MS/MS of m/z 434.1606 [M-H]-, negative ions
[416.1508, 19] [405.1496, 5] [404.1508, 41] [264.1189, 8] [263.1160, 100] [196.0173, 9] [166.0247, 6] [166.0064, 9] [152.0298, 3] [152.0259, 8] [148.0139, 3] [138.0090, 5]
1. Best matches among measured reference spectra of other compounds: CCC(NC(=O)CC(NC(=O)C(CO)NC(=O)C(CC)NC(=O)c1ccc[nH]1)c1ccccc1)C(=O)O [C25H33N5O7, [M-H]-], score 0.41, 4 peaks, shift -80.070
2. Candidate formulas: C20H26ClN5O4 (+1.3 ppm), C21H22ClN9 (-1.8 ppm), C12H31FN7O3PS2 (+6.3 ppm), C18H25ClF3N5O2 (+6.9 ppm); 166 CHNOPSFCl formulas within 10 ppm
3. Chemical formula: C20H26ClN5O4
4. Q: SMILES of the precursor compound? c1(C(CO)NC(=O)Nc2cnn(CC(=O)N3CC(C)OC(C)C3)c2)ccc(Cl)cc1
5. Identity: 1-[1-(4-chlorophenyl)-2-hydroxyethyl]-3-{1-[2-(2,6-dimethylmorpholin-4-yl)-2-oxoethyl]-1H-pyrazol-4-yl}urea
6. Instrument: Bruker timsTOF Pro 2
7. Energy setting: 20 eV
8. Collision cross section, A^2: 206.8
